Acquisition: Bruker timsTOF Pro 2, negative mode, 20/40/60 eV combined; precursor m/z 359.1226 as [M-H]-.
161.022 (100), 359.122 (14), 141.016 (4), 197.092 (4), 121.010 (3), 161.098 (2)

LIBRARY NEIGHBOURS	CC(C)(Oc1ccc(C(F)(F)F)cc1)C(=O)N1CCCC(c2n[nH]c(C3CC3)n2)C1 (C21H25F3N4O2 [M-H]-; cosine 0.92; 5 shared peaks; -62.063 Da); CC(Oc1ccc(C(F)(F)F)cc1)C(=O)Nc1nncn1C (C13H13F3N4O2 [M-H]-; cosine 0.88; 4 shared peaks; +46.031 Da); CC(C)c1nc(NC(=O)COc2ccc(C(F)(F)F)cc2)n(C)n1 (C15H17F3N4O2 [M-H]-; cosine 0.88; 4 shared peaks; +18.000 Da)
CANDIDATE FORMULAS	C16H19F3N2O4 (+0.5 ppm), C14H24F4N2S2 (-5.1 ppm), C13H27Cl2FN4S (-5.2 ppm), C10H26ClN6O2PS (+9.6 ppm); 96 CHNOPSFCl formulas within 10 ppm
FORMULA	C16H19F3N2O4
FRAGMENTS	197.092 C9H13N2O3-; 161.022 C7H4F3O-; 141.016 C7H3F2O-
SMILES	O=C(CN1CCCC1C(=O)O)NCCOc1ccc(C(F)(F)F)cc1
